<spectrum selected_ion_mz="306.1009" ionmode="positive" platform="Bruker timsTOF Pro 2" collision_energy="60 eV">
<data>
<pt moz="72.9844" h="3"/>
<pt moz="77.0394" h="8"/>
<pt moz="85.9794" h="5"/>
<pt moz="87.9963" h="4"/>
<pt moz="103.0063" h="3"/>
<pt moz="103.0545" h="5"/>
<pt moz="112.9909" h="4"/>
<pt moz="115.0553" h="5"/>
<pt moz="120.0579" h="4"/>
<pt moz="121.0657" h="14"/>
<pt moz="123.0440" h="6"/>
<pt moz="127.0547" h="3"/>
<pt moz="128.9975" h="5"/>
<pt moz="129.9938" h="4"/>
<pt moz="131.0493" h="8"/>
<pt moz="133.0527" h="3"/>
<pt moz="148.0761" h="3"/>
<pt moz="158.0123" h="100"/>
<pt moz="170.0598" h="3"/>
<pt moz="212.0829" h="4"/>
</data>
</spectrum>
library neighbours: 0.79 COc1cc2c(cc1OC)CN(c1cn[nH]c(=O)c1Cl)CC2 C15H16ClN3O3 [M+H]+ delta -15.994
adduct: [M+H]+
neutral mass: 305.0931
candidate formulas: C10H19ClF3N3S (-1.3 ppm), C15H16ClN3O2 (+1.7 ppm), C14H21Cl2NO2 (-4.3 ppm), C10H16FN5O3S (-7.1 ppm), C8H21ClN3O5P (+9.5 ppm); 50 CHNOPSFCl formulas within 10 ppm
formula: C15H16ClN3O2
fragments: 158.0123 C5H5ClN3O+, 121.0657 C8H9O+, 77.0394 C6H5+
groups: benzene ring, aryl chloride
smiles: c1c(OCC)ccc2c1CN(c1cn[nH]c(=O)c1Cl)CC2
name: 4-chloro-5-(7-ethoxy-1,2,3,4-tetrahydroisoquinolin-2-yl)-2,3-dihydropyridazin-3-one
